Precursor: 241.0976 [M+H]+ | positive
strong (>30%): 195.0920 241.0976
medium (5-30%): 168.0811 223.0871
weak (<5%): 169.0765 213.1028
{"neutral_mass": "240.0899", "candidate_formulas": "C6H14ClFN6O (+0.7 ppm), C14H12N2O2 (+1.9 ppm), C11H16ClF3 (+4.4 ppm); 8 CHNOPSFCl formulas within 5 ppm", "formula": "C14H12N2O2", "smiles": "Nc1ccc(C=Cc2cccc(C(=O)O)n2)cc1", "instrument": "Orbitrap ID-X", "collision_energy": "20% (normalized)"}
